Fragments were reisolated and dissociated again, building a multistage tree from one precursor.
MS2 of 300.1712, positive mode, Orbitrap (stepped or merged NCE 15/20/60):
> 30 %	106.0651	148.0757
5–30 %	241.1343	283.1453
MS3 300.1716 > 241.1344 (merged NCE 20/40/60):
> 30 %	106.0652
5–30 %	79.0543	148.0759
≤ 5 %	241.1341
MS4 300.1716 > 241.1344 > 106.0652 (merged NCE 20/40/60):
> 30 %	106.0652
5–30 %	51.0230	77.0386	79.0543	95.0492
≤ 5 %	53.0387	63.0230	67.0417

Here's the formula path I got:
C17H22N3O2+ -(C2H5NO)-> C15H17N2O+ -(C8H9NO)-> C7H8N+
{"adduct": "[M+NH4]+", "formula": "C17H18N2O2", "name": "4',4''-Methylenebis(acetanilide)", "smiles": "CC(=O)Nc1ccc(Cc2ccc(NC(C)=O)cc2)cc1"}
